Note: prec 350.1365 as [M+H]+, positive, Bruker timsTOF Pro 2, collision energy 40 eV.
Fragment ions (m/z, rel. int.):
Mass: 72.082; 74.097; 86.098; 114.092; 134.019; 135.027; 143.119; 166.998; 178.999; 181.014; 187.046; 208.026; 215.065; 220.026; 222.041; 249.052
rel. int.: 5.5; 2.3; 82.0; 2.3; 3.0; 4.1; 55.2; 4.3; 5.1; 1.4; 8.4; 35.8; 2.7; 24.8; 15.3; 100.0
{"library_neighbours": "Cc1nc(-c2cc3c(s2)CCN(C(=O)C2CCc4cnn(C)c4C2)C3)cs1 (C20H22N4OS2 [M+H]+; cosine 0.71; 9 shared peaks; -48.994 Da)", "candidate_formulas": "C11H22F3N3O4S (+2.6 ppm), C17H23N3OS2 (+2.8 ppm), C8H22Cl2FN9O (-4.6 ppm), C13H20F5NO4 (-5.8 ppm), C9H22ClF2N7OS (+8.3 ppm); 72 CHNOPSFCl formulas within 10 ppm", "formula": "C17H23N3OS2", "smiles": "CCN(CC)C(=O)CN1CCc2sc(-c3csc(C)n3)cc2C1"}
